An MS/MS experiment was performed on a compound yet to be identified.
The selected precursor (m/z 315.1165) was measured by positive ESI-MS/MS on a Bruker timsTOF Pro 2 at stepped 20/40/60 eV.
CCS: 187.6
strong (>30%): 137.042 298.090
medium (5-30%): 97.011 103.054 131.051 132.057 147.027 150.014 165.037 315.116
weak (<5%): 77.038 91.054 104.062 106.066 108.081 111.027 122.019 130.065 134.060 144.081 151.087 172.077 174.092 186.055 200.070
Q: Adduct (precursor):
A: [M+H]+
Q: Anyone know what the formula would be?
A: C17H18N2O2S
Q: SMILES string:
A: Cc1ccc(C2CC2C(=O)Nc2cccc(C(N)=O)c2C)s1
